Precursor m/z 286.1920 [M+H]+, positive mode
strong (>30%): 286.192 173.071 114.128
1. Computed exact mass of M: 285.1841
2. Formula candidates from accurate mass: C17H23N3O (+2.1 ppm), C7H24FN9S (-4.3 ppm), C16H28ClNO (-4.3 ppm), C14H27N3OS (-9.7 ppm); 11 CHNOPSFCl formulas within 10 ppm
3. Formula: C17H23N3O
4. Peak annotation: 173.071 C10H9N2O+, 114.128 C7H16N+
5. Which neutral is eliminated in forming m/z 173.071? C7H15N
6. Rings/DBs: 8
7. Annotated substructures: amide, benzene ring, piperidine, imidazole
8. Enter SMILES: C(C)C1CCCCN1C(=O)CCc1nc2ccccc2[nH]1
9. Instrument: Bruker timsTOF Pro 2
10. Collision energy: 20 eV
11. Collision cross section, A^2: 172.0
